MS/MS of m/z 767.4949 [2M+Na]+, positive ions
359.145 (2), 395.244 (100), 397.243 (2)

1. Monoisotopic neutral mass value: 372.2525
2. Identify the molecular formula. C21H32N4O2
3. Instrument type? Bruker timsTOF Pro 2
4. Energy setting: 20 eV
5. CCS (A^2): 270.2
